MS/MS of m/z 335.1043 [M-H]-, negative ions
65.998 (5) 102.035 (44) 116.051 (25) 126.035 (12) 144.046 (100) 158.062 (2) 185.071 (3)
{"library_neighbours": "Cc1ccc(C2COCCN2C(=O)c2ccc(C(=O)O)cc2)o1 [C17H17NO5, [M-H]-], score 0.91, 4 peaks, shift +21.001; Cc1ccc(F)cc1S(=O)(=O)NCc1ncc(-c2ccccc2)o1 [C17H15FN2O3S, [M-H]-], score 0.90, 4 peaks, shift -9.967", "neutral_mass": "336.1110", "formula": "C19H16N2O4", "fragments": "185.071 C11H9N2O-; 144.046 C9H6NO-; 126.035 C9H4N-; 116.051 C8H6N-; 102.035 C7H4N-; 65.998 C3NO-", "smiles": "CC(NC(=O)c1cccc(C(=O)O)c1)c1ncc(-c2ccccc2)o1", "instrument": "Bruker timsTOF Pro 2", "collision_energy": "40 eV"}
